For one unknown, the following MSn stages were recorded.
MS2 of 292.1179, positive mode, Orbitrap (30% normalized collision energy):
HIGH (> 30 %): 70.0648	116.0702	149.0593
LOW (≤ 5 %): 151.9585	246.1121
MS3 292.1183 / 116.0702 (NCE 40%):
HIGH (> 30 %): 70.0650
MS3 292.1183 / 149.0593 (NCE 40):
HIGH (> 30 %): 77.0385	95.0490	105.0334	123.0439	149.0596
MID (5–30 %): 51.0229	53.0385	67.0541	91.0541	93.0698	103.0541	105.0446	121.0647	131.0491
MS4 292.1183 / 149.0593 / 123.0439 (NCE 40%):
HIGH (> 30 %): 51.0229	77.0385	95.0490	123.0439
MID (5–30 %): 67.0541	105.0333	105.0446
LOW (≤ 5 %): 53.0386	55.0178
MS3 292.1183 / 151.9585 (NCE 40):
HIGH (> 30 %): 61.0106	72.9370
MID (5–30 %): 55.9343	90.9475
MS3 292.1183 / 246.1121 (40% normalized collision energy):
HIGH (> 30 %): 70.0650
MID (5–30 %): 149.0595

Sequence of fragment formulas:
C15H18NO5+, minus C10H8O3 gives C5H10NO2+
C15H18NO5+, minus C6H9NO3 gives C9H9O2+, minus C2H2 gives C7H7O2+
C15H18NO5+, minus CH2O2 gives C14H16NO3+
Which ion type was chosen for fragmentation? [M+H]+. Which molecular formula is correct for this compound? C15H17NO5. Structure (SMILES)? C1(C(=O)O)CCCN1C(=O)Cc1ccc2c(c1)OCCO2.
